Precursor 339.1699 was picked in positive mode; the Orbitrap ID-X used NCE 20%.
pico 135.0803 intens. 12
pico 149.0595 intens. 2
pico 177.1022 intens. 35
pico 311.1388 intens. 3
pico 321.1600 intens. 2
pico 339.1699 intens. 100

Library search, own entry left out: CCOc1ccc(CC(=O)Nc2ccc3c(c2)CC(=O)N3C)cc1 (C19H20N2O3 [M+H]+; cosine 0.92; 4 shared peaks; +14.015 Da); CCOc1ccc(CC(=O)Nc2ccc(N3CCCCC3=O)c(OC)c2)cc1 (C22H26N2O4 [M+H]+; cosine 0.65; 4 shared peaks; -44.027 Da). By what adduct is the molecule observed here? [M+H]+. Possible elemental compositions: C10H20F2N8O3 (-0.1 ppm), C18H24F2N2S (-0.6 ppm), C20H22N2O3 (-1.2 ppm); 22 CHNOPSFCl formulas within 5 ppm. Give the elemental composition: C20H22N2O3. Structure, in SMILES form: CCOc1ccc(CC(=O)Nc2cccc(N3CCCC3=O)c2)cc1.
